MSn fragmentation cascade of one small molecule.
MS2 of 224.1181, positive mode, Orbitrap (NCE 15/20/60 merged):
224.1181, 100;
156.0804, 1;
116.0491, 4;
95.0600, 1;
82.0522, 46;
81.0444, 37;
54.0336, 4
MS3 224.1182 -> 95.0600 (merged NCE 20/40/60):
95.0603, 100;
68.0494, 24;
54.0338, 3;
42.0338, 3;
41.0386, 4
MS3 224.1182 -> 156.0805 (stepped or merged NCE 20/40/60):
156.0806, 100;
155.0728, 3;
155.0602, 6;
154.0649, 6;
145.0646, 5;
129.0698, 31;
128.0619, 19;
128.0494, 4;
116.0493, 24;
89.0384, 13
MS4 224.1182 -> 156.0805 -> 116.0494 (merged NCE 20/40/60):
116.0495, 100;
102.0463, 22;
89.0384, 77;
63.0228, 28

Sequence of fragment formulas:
C14H14N3+ -(C9H7N)-> C5H7N2+
C14H14N3+ -(C3H4N2)-> C11H10N+ -(C3H4)-> C8H6N+
1. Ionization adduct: [M+H]+
2. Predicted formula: C14H13N3
3. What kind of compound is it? Imidazopyridines
4. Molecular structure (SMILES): C1Cc2cncn2C(c2ccc(C#N)cc2)C1
5. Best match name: Fadrozole
